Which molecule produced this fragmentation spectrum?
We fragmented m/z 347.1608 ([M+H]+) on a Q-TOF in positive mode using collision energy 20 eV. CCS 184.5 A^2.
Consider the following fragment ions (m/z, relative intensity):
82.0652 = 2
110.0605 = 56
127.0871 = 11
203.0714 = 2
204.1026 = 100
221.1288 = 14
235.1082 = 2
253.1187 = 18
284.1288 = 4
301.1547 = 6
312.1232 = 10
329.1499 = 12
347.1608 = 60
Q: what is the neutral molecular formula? C18H22N2O5. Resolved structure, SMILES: C1CC(C(=O)O)C1C(=O)NC1CC(=O)N(CCOc2ccccc2)C1.
